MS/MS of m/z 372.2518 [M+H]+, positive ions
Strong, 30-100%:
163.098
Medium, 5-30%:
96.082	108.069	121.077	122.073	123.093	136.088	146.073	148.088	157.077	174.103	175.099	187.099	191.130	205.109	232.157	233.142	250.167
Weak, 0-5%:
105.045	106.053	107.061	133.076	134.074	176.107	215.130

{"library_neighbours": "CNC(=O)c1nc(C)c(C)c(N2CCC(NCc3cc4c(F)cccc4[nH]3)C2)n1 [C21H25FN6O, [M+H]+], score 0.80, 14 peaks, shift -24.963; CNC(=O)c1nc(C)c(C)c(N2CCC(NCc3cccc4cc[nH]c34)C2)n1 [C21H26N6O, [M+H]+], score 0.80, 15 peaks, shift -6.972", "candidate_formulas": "C18H34ClN5O (-1.8 ppm), C19H29N7O (+3.1 ppm), C13H34FN7O2S (-9.0 ppm); 25 CHNOPSFCl formulas within 10 ppm", "formula": "C19H29N7O", "rdbe": "9", "smiles": "C1CN(c2nc(C(=O)NC)nc(C)c2C)CC1NCc1nc(C(C)C)c[nH]1", "instrument": "Bruker timsTOF Pro 2", "collision_energy": "60 eV", "ccs": "192.2"}
